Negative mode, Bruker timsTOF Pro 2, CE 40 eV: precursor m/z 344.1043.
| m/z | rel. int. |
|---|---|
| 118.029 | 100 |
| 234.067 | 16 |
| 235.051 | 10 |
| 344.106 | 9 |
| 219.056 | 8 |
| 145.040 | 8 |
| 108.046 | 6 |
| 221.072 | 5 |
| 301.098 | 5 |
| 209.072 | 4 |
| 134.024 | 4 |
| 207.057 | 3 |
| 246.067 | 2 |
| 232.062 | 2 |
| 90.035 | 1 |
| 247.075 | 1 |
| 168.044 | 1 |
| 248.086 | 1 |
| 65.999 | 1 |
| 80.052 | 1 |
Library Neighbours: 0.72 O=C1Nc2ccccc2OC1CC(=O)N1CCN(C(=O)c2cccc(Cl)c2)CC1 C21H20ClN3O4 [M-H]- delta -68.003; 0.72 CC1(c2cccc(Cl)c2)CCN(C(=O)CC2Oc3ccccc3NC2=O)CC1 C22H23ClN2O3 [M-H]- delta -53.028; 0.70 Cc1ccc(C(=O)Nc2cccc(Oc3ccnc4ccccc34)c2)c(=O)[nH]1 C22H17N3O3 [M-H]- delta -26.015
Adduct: [M-H]-
Neutral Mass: 345.1113
Formula: C20H15N3O3
Groups: amide, nitrile, benzene ring
Smiles: N#Cc1ccc(Oc2cccc(NC(=O)c3ncoc3C3CC3)c2)cc1
Name: N-[3-(4-cyanophenoxy)phenyl]-5-cyclopropyl-1,3-oxazole-4-carboxamide
